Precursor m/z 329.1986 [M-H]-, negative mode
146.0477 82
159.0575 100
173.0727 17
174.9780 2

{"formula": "C18H26N4O2", "fragments": "173.0727 C10H9N2O-; 159.0575 C9H7N2O-; 146.0477 C8H6N2O-", "smiles": "CC1CCCN(C(=O)CCCc2ccc3[nH]c(=O)[nH]c3c2)C1CN", "instrument": "Bruker timsTOF Pro 2", "collision_energy": "60 eV", "ccs": "178.4"}
